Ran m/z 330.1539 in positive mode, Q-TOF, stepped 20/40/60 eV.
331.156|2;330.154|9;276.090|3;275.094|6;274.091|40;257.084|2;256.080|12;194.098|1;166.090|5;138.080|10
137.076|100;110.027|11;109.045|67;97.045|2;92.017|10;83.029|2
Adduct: [M+H]+
Neutral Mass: 329.1461
Candidate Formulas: C16H24FNO3S (+1.6 ppm), C15H23NO7 (-2.5 ppm), C16H27NO2S2 (-5.2 ppm), C15H27Cl2F2N (-6.8 ppm); 42 CHNOPSFCl formulas within 10 ppm
Formula: C16H24FNO3S
Groups: amide, sulfone, benzene ring, aryl fluoride
Smiles: CC(C)(C(=O)NCCS(=O)(=O)C(C)(C)C)c1ccc(F)cc1
Name: 2-(4-fluorophenyl)-2-methyl-N-[2-(2-methylpropane-2-sulfonyl)ethyl]propanamide
